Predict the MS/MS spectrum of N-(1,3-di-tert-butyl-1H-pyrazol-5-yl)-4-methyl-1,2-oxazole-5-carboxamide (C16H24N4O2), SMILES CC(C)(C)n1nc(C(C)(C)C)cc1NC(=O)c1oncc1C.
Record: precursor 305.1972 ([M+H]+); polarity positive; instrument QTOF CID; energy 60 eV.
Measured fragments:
- LARGE: 82.0290,84.0560,110.0357,120.0560,124.0875,150.0668,150.1035,160.0875,161.0955,176.1190
- MEDIUM: 135.0794,147.0794
